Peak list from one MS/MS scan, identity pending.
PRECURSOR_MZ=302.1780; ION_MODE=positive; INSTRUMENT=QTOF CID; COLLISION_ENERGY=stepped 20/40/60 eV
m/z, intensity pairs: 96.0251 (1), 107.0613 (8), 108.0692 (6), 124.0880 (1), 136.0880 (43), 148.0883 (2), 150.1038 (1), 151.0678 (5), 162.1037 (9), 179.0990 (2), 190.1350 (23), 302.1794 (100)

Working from [M+H]+: M = 302.1780 - 1.0073 = 301.1707 Da.
A 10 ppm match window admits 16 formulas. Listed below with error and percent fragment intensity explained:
C16H20FN5 +1.5 ppm, 100%
C13H21F2N5O -2.3 ppm, 100%
C13H24FN5S -9.7 ppm, 100%
Tied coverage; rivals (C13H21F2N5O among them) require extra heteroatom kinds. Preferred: C16H20FN5, +1.5 ppm, RDBE 9.
Fragments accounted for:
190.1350 C11H16N3+, loss of C5H5FN2
162.1037 C9H12N3+, loss of C7H9FN2
151.0678 C8H8FN2+, loss of C8H13N3
136.0880 C7H10N3+, loss of C9H11FN2
107.0613 C6H7N2+, loss of C10H14FN3
Substructures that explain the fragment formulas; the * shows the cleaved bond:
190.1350 *C1CCN(c2cc(C)nc(C)n2)CC1
107.0613 *c1cc(C)nc(C)n1
Confirmed: Cc1cc(N2CCC(Nc3ncccc3F)CC2)nc(C)n1 (C16H20FN5).
